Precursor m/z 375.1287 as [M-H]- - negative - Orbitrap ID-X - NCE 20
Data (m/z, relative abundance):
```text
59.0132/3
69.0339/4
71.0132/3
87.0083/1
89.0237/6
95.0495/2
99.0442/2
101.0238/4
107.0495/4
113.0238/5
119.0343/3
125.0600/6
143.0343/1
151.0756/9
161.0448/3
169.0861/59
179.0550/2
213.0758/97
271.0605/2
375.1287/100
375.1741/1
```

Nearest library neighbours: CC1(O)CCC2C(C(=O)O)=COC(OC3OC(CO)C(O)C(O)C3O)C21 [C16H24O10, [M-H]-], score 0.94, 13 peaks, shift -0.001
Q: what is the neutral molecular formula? C16H24O10
Any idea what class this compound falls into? Lipids and lipid-like molecules > Prenol lipids > Terpene glycosides
Identify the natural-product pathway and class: Terpenoids / Monoterpenoids / Iridoids monoterpenoids
Top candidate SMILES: CC1C(O)CC2C(C(=O)O)=COC(OC3OC(CO)C(O)C(O)C3O)C21
Can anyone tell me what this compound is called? 8-Epiloganic acid
Which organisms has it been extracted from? Strychnos lucida, Strychnos nux-vomica, Strychnos axillaris, Cistanche tubulosa, among others
